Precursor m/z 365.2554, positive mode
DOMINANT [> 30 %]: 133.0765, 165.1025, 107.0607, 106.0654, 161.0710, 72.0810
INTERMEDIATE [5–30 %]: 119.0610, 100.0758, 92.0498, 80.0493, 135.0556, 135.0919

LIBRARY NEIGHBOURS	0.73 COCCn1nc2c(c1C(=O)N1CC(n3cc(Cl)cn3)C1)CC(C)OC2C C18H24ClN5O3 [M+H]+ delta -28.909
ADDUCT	[M+H]+
CANDIDATE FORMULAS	C12H32N10OS (0.0 ppm), C16H33FN4O4 (-1.3 ppm), C19H32N4O3 (+1.9 ppm), C17H34F2N4S (+2.5 ppm), C19H40O2S2 (+3.2 ppm); 21 CHNOPSFCl formulas within 10 ppm
FORMULA	C19H32N4O3
PRECURSOR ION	C19H33N4O3+
SMILES	COCCn1cc(C2C(CNC3CCOC3)CC(=O)N2C(C)(C)C)cn1
INSTRUMENT	Bruker timsTOF Pro 2
COLLISION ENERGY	60 eV
CCS	189.6
